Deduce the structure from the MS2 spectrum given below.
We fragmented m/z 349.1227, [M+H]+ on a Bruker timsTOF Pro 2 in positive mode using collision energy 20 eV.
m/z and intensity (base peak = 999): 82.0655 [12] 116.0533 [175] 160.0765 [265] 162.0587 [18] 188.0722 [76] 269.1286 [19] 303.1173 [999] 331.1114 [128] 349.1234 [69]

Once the [M+H]+ adduct is accounted for, M = 349.1227 - 1.0073 = 348.1154 Da.
There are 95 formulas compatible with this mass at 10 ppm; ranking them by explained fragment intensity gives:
C9H22ClFN6O3S +2.2 ppm, 95%
C17H20N2O4S +3.0 ppm, 95%
C10H20N8O2S2 +1.0 ppm, 91%
Tied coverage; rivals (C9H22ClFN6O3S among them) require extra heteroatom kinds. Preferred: C17H20N2O4S, +3.0 ppm, RDBE 9.
Working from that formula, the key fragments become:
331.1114 C17H19N2O3S+, loss of water (H2O)
303.1173 C16H19N2O2S+, loss of formic acid (or H2O + CO) (CH2O2)
188.0722 C11H10NO2+, loss of C6H11NO2S
160.0765 C10H10NO+, loss of C7H11NO3S
116.0533 C5H10NS+, loss of C12H11NO4
Putative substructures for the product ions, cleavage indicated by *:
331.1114 *C(=O)C1(NC(=O)C2CC(=O)N(C)c3ccccc32)CCSCC1
303.1173 *C1(NC(=O)C2CC(=O)N(C)c3ccccc32)CCSCC1
188.0722 *C(=O)C1CC(=O)N(C)c2ccccc21
160.0765 *C1CC(=O)N(C)c2ccccc21
Identified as CN1C(=O)CC(C(=O)NC2(C(=O)O)CCSCC2)c2ccccc21 (molecular formula C17H20N2O4S).
